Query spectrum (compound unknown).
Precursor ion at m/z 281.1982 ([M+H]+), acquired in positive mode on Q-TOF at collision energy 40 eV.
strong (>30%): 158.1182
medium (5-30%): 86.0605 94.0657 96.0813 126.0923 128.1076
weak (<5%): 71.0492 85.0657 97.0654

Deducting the [M+H]+ adduct from the precursor gives 281.1982 - 1.0073 = 280.1909 Da.
8 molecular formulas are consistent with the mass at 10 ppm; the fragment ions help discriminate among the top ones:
C11H25FN4O3 -0.5 ppm, 71%
C12H29N2O3P -2.3 ppm, 71%
C14H24N4O2 +3.6 ppm, 100%
Going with C14H24N4O2 here - most fragments fit it, +3.6 ppm off, RDBE 5.
Interpretation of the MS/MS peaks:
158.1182 C8H16NO2+, loss of C6H9N3
128.1076 C7H14NO+, loss of C7H11N3O
126.0923 C7H12NO+, loss of C7H13N3O
97.0654 C6H9O+, loss of C8H16N4O
96.0813 C6H10N+, loss of C8H15N3O2
94.0657 C6H8N+, loss of C8H17N3O2
86.0605 C4H8NO+, loss of C10H17N3O
Interpreted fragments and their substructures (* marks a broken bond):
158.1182 *CN1CC(OC)CC1COC
Record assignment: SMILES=C(c1nnc(C)n1C1CC1)N1CC(OC)CC1COC; formula=C14H24N4O2
